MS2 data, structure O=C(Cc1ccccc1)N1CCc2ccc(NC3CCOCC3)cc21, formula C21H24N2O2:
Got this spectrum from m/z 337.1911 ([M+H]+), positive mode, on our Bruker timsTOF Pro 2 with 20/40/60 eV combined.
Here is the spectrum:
[91.055,24.6] (C7H7+)
[106.066,2.4] (C7H8N+)
[118.066,10.0] (C8H8N+)
[119.073,6.0] (C8H9N+)
[120.081,6.3] (C8H10N+)
[132.069,4.4] (C8H8N2+)
[133.076,17.1] (C8H9N2+)
[134.084,14.2] (C8H10N2+)
[135.092,88.8] (C8H11N2+)
[147.092,35.0] (C9H11N2+)
[219.150,4.8] (C13H19N2O+)
[237.139,6.8] (C16H17N2+)
[253.134,100.0] (C16H17N2O+)
[265.134,79.3] (C17H17N2O+)
[337.192,72.1] (C21H25N2O2+)
CCS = 190.2
